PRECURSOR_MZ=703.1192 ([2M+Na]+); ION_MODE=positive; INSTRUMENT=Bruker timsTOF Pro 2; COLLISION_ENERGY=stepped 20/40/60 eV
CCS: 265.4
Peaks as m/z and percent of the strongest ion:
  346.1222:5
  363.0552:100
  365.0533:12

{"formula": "C15H17ClN2O3S", "precursor_ion": "C30H34Cl2N4NaO6S2+"}
